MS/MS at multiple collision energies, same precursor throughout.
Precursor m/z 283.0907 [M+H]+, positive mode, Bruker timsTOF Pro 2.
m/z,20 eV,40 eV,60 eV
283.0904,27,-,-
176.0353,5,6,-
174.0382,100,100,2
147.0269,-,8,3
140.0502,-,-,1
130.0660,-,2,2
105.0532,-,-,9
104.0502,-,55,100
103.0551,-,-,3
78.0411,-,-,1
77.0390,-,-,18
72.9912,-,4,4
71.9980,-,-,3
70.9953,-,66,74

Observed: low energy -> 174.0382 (C10H8NS+) base peak; high energy -> 104.0502 (C7H6N+) base peak.
fragments: 174.0382 C10H8NS+, 104.0502 C7H6N+, 77.0390 C6H5+
formula: C16H14N2OS
name: 5-methyl-2-[(2-phenyl-1,3-thiazol-4-yl)methoxy]pyridine
smiles: Cc1ccc(OCc2csc(-c3ccccc3)n2)nc1
